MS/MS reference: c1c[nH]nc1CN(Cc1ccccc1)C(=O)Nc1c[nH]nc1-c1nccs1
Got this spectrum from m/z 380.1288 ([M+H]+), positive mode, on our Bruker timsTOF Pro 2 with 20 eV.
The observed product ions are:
-----
91.054 2 = C7H7+
188.119 100 = C11H14N3+
193.019 34 = C7H5N4OS+
195.016 2
-----
CCS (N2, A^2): 186.7
